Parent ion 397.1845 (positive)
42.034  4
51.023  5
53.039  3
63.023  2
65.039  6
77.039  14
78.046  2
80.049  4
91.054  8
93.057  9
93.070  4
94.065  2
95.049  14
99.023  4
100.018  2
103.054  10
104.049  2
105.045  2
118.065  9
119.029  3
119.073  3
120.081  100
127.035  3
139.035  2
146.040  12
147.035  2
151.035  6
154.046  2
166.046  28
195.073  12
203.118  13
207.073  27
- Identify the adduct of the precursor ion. [M+H]+
- Possible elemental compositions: C17H20N10O2 (+0.4 ppm), C18H30F2O5S (-2.5 ppm), C22H22F2N4O (+2.7 ppm); 51 CHNOPSFCl formulas within 5 ppm
- MolecularFormula: C22H22F2N4O
- Functional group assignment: lactam; aniline nitrogen; benzene ring; pyrazole; aryl fluoride
- What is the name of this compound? 1-{[3-({[3-(2,5-difluorophenyl)-1-methyl-1H-pyrazol-4-yl]methyl}amino)phenyl]methyl}pyrrolidin-2-one
- Write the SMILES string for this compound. Cn1cc(CNc2cccc(CN3CCCC3=O)c2)c(-c2cc(F)ccc2F)n1
- Instrument: Orbitrap ID-X, MSn scans merged into one pseudo-MS2
- Which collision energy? stepped or merged NCE 15/20/40/60
